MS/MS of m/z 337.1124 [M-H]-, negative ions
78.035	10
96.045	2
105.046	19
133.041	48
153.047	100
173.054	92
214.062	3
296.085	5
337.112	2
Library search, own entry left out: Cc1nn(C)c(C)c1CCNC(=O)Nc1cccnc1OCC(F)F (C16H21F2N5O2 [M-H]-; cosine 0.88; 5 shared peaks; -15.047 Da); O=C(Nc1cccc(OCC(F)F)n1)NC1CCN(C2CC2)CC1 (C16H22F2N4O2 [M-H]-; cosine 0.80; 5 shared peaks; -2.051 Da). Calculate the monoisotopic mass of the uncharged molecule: 338.1190. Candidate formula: C15H16F2N4O3. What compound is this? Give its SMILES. c1(NC(=O)Nc2c(C)noc2C2CC2)cccnc1OCC(F)F. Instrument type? Bruker timsTOF Pro 2. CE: 20 eV. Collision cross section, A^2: 185.2.
